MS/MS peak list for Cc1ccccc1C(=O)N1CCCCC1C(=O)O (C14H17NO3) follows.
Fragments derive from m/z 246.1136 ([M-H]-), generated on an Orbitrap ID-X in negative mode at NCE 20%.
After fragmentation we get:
91.055 [3] [C7H7-]
110.061 [4] [C6H8NO-]
186.092 [9] [C12H12NO-]
198.091 [2] [C13H12NO-]
200.107 [17] [C13H14NO-]
202.123 [31] [C13H16NO-]
246.113 [100] [C14H16NO3-]
